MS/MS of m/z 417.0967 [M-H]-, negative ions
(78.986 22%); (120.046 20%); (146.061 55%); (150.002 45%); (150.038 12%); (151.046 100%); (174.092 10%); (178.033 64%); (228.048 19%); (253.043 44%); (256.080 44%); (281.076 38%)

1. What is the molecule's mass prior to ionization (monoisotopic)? 418.1021
2. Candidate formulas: C18H16F2N6O2S (+3.9 ppm), C20H22N2O4S2 (+4.5 ppm), C14H22Cl2F6N2O (+6.3 ppm), C13H22ClF6N2O2P (+6.7 ppm), C14H25ClF2N4O2S2 (-8.6 ppm); 247 CHNOPSFCl formulas within 10 ppm
3. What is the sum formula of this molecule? C20H22N2O4S2
4. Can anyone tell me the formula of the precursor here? C20H21N2O4S2-
5. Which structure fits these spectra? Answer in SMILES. c1cccc(C(=O)Nc2sc3c(c2C(=O)NC2CCS(=O)(=O)C2)CCCC3)c1
6. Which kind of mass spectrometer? Bruker timsTOF Pro 2
7. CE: 60 eV
8. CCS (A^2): 200.0
